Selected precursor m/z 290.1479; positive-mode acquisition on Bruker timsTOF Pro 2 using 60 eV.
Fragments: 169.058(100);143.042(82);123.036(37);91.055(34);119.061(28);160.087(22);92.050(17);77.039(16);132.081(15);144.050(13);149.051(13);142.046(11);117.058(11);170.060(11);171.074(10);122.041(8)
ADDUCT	[M+H]+
FORMULA	C13H18F3N3O
GROUPS	amide, pyrazole, trifluoromethyl
SMILES	CC(C)N(C)C(=O)C1CCc2[nH]nc(C(F)(F)F)c2C1
